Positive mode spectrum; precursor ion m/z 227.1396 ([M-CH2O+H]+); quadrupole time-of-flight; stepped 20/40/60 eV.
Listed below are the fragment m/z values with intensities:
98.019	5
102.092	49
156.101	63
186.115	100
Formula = C12H20N2O4
Smiles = COCC1CN(C(=O)C2CN(C(C)=O)C2)CCO1
